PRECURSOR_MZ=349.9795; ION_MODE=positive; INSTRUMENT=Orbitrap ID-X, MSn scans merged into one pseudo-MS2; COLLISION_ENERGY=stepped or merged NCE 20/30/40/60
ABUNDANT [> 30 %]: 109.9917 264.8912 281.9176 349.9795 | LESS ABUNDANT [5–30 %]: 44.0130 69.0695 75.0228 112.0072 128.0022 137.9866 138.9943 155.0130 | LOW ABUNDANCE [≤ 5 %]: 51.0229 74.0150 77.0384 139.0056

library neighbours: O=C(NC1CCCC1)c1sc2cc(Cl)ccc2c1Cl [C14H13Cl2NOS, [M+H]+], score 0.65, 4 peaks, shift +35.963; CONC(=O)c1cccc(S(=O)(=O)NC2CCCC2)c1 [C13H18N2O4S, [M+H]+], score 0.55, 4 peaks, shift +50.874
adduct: [M+H]+
neutral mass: 348.9730
formula: C12H13ClINO
diagnostic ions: 77.0384 = phenyl
smiles: C1CCC(NC(=O)c2cc(I)ccc2Cl)C1
